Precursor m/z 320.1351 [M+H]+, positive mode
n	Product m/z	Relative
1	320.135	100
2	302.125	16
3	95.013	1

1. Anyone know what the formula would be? C14H17N5O4
2. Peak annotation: 302.125 C14H16N5O3+
3. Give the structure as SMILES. COc1nc(CNC(=O)c2ccoc2)nc(N2CCOCC2)n1
4. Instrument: Orbitrap ID-X
5. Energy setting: NCE 20
